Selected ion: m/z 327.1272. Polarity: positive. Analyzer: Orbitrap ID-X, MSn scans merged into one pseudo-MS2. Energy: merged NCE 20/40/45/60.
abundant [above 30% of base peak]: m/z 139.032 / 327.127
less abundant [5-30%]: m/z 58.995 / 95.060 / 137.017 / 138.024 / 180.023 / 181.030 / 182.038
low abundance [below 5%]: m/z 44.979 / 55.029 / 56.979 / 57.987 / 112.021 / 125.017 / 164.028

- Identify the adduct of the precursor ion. [M+H]+
- Determine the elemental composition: C17H18N4OS
- Write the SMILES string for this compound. Cc1nc2sccn2c1C(=O)NN=Cc1ccc(C(C)C)cc1
